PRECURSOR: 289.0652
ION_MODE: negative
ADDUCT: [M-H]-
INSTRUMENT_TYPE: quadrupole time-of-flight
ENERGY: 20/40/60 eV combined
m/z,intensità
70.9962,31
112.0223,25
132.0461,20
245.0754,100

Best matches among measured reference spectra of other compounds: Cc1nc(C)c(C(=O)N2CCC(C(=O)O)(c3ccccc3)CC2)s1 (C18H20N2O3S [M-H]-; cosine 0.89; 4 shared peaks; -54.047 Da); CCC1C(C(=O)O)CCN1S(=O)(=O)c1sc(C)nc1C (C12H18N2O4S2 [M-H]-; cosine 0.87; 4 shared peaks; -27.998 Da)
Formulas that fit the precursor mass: C14H14N2O3S (-0.1 ppm), C7H20ClN4O2PS (-2.9 ppm), C9H17F3N2OS2 (-3.3 ppm); 55 CHNOPSFCl formulas within 10 ppm
Anyone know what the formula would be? C14H14N2O3S
Major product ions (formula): 245.0754 C13H13N2OS-; 132.0461 C8H6NO-; 112.0223 C5H6NS-
Total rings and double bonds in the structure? 9
Does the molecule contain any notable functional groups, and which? carboxylic acid, amide, benzene ring, thiazole
SMILES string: Cc1nc(C)c(C(=O)Nc2cccc(CC(=O)O)c2)s1
